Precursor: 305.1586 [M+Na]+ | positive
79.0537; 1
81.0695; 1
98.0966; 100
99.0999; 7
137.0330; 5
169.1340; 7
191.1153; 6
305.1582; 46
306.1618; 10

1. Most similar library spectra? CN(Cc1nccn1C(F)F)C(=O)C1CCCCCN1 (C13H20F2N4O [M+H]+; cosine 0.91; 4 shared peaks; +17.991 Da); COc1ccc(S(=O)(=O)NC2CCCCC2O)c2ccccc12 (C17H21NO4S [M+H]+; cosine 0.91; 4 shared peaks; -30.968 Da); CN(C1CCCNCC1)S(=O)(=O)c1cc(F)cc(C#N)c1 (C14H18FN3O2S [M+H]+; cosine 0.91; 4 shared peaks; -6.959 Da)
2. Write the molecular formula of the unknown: C13H22N4O3
3. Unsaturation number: 5
4. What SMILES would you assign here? c1(C2CCCCCN2C(=O)NCC)noc(COC)n1
5. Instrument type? Bruker timsTOF Pro 2
6. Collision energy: stepped 20/40/60 eV
7. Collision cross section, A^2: 170.9
